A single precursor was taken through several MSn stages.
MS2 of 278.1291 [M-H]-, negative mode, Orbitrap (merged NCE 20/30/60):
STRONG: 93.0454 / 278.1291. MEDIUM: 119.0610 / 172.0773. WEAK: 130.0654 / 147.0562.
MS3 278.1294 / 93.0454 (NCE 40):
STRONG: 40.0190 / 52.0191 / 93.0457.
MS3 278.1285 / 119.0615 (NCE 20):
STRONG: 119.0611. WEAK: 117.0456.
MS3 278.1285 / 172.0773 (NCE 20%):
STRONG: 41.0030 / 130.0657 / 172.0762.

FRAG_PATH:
C17H16N3O-, minus C12H11NO gives C5H5N2-
C17H16N3O-, minus C10H9NO gives C7H7N2-
C17H16N3O-, minus C6H6N2 gives C11H10NO-
1. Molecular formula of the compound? C17H17N3O
2. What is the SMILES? Cn1cc(C(=O)C2CCc3nc[nH]c3C2)c2ccccc21
3. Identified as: Ramosetron
